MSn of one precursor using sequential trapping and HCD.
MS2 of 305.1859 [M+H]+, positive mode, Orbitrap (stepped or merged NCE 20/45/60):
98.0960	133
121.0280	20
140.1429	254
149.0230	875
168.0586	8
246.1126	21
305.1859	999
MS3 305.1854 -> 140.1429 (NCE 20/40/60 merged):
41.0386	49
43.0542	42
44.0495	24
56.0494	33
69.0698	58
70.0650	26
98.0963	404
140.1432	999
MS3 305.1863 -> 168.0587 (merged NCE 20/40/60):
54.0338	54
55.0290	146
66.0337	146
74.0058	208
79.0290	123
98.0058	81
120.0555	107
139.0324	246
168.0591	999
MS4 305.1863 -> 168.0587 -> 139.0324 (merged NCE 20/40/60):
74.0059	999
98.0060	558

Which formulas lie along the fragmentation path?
C17H25N2O3+ -(C8H7NO3)-> C9H18N+
Question: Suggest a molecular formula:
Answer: C17H24N2O3
Question: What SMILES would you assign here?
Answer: CC(C)N1CCC(CNC(=O)c2ccc3c(c2)OCO3)CC1
